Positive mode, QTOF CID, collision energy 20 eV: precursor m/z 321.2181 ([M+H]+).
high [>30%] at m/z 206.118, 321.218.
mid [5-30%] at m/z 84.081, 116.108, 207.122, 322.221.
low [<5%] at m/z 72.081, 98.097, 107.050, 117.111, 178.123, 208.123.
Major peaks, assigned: 206.118 C12H16NO2+; 178.123 C11H16NO+; 116.108 C6H14NO+; 84.081 C5H10N+
Predicted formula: C18H28N2O3
Q: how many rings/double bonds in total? 6
Which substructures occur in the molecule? amide; tertiary amine; benzene ring; morpholine
Report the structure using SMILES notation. CC1CN(C(C)(C)CNC(=O)COc2ccccc2)CC(C)O1
Common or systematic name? N-[2-(2,6-dimethylmorpholin-4-yl)-2-methylpropyl]-2-phenoxyacetamide
